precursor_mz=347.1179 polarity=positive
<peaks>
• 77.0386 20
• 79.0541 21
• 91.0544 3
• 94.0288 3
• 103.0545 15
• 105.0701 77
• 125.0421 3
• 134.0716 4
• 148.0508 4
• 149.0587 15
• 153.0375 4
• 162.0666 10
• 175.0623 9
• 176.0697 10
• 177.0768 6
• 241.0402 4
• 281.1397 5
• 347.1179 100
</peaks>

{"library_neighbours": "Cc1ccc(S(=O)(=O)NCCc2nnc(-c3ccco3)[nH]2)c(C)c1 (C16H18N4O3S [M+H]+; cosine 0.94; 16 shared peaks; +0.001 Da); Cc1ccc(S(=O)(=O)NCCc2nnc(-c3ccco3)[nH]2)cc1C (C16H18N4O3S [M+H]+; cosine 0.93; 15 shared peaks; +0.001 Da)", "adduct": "[M+H]+", "formula": "C16H18N4O3S", "smiles": "Cc1ccc(C)cc1S(=O)(=O)NCCc1nnc(-c2ccco2)[nH]1", "instrument": "Bruker timsTOF Pro 2", "collision_energy": "stepped 20/40/60 eV", "ccs": "179.9"}
